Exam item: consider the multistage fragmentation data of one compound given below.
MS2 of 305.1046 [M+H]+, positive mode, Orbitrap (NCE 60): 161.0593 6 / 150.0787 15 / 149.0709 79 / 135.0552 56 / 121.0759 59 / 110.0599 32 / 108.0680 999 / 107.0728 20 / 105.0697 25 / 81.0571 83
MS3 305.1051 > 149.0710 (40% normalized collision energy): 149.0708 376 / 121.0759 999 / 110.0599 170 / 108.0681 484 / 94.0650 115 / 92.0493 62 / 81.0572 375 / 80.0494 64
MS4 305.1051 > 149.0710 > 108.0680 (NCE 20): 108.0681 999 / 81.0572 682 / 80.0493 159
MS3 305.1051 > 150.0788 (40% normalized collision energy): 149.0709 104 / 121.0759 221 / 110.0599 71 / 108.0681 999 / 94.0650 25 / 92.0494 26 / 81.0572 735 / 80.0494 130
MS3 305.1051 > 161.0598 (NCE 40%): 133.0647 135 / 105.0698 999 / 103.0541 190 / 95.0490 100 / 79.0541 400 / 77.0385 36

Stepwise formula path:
C16H18ClN2O2+ -(C8H9ClO)-> C8H9N2O+ -(C2HO)-> C6H8N2+
C16H18ClN2O2+ -(C8H8ClO)-> C8H10N2O+
C16H18ClN2O2+ -(C6H9ClN2)-> C10H9O2+
Empirical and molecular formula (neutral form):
C16H17ClN2O2
Which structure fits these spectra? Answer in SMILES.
Cc1cc(C)c(OCC(=O)Nc2cccc(C)n2)c(Cl)c1
